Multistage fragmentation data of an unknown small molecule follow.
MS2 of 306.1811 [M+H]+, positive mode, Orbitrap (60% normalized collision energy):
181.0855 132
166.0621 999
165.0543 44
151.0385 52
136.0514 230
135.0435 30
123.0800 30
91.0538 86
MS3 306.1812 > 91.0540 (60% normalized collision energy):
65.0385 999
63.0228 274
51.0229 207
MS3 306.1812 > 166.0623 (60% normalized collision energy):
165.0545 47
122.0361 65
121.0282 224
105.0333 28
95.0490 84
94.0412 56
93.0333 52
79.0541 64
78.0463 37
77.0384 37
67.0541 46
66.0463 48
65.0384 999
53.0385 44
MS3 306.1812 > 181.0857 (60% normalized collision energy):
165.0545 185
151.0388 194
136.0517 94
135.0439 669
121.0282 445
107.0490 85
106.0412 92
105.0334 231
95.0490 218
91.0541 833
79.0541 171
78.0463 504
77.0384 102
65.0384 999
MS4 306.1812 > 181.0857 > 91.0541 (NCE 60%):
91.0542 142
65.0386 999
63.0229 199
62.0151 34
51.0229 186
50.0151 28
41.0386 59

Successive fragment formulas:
C16H24N3O3+ -(C9H17N3O3)-> C7H7+
C16H24N3O3+ -(C7H14N3)-> C9H10O3+
C16H24N3O3+ -(C6H11N3)-> C10H13O3+ -(C3H6O3)-> C7H7+
{"formula": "C16H23N3O3", "smiles": "COc1ccc(CNCCCn2ccnc2)c(OC)c1OC"}
